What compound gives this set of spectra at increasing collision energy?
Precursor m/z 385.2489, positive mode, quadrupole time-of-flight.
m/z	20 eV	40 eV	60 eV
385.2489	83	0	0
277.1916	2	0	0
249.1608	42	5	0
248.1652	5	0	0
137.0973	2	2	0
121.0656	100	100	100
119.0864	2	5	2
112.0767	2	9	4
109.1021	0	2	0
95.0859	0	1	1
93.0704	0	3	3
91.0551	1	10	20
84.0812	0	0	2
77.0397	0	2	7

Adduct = [M+H]+
Fragments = 249.1608 C14H21N2O2+, 121.0656 C8H9O+, 91.0551 C7H7+
Formula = C23H32N2O3
Smiles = COc1ccc(CNC(=O)C2CCN(C(=O)C3CC3C3CCCC3)CC2)cc1
